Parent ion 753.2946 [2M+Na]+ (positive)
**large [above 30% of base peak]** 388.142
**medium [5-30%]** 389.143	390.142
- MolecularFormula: C16H23N5O3S
- Major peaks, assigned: 388.142 C16H23N5NaO3S+
- Instrument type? Bruker timsTOF Pro 2
- Collision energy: stepped 20/40/60 eV
- Collision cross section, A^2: 271.1
